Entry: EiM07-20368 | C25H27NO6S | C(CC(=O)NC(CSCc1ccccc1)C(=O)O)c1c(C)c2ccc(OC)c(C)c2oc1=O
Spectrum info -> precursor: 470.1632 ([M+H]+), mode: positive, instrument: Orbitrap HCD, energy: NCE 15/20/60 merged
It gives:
91.0541 2
189.0911 3
217.0859 100
231.1017 9
259.0962 96
470.1640 2
